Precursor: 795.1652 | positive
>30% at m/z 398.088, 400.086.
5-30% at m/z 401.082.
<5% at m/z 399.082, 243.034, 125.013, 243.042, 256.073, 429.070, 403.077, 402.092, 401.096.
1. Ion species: [2M+H]+
2. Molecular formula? C18H15ClF3N3O2
3. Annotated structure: CN(Cc1ccccc1Cl)C(=O)c1ccc2c(c1)[nH]c(=O)n2CC(F)(F)F
4. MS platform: Bruker timsTOF Pro 2
5. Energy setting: 40 eV
6. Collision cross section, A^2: 259.8
